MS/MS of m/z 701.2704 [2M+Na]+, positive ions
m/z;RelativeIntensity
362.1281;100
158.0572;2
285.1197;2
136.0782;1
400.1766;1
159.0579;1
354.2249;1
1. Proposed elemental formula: C19H18FN3O2
2. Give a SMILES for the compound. Cc1cc(C(=O)NCc2c(C)cc(C)[nH]c2=O)c2ccc(F)cc2n1
3. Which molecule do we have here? N-[(4,6-dimethyl-2-oxo-1,2-dihydropyridin-3-yl)methyl]-7-fluoro-2-methylquinoline-4-carboxamide
4. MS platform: Bruker timsTOF Pro 2
5. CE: 40 eV
6. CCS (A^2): 256.9
